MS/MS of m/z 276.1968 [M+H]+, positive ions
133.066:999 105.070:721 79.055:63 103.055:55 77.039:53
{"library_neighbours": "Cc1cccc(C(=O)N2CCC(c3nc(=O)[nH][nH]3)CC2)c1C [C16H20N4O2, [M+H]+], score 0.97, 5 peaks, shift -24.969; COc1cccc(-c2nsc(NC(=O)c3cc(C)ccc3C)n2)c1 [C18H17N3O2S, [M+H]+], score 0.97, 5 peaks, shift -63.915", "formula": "C17H25NO2", "smiles": "CCCC1(O)CCN(C(=O)c2c(C)cccc2C)CC1", "instrument": "Bruker timsTOF Pro 2", "collision_energy": "40 eV"}
